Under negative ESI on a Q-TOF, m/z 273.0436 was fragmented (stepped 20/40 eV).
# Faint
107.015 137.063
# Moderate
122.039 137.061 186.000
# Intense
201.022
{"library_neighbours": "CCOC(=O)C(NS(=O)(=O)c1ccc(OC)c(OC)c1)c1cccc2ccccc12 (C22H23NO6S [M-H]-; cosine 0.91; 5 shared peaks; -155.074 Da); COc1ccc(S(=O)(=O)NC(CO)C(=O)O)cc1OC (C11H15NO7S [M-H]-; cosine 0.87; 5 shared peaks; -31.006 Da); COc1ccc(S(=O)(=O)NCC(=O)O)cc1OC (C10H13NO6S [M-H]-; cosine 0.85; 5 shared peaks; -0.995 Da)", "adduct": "[M-H]-", "formula": "C11H14O6S", "precursor_ion": "C11H13O6S-", "fragments": "201.022 C8H9O4S-; 186.000 C7H6O4S-; 137.061 C8H9O2-; 122.039 C7H6O2-", "smiles": "COc1ccc(S(=O)(=O)CCC(=O)O)cc1OC"}
